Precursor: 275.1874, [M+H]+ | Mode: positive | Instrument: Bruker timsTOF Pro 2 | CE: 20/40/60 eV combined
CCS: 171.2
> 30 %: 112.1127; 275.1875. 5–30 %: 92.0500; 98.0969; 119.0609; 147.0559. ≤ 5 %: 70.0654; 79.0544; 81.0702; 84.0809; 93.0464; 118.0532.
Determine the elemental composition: C15H22N4O. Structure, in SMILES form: CC1CCC(CNC(=O)c2cnc(C3CC3)nc2)N1C.
